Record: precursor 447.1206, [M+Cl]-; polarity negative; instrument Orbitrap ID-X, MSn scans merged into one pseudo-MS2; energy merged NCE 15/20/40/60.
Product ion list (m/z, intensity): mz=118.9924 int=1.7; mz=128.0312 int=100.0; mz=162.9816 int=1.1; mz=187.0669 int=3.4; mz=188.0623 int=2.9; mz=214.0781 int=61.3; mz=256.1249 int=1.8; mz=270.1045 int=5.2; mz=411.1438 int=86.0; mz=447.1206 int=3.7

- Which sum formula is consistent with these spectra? C22H19F3N4O
- Resolved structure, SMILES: C1CCC(C(=O)Nc2cc(F)cc(F)c2)CN1c1ccnc(-c2ccc(F)cc2)n1
